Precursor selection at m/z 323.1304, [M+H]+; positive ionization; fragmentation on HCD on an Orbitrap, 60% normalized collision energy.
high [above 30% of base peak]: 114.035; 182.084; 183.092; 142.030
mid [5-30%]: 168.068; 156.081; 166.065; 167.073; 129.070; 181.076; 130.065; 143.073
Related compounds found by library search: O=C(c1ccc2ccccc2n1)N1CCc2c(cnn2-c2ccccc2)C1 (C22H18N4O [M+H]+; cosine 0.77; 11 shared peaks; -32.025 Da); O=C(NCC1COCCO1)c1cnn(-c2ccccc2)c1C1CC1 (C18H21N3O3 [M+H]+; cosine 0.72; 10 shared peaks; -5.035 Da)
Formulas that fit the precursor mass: C18H15FN4O (+0.4 ppm), C10H16F6N4O (+0.9 ppm), C12H20ClF5N2 (-1.2 ppm), C12H22F4O3S (+1.7 ppm), C9H21ClF2N4O4 (+3.7 ppm); 25 CHNOPSFCl formulas within 5 ppm
Which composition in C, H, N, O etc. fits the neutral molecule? C18H15FN4O
Precursor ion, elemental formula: C18H16FN4O+
Top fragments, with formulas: 183.092 C12H11N2+; 182.084 C12H10N2+; 168.068 C11H8N2+
What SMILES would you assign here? O=C(c1ccc(F)cn1)N1CCc2c(cnn2-c2ccccc2)C1
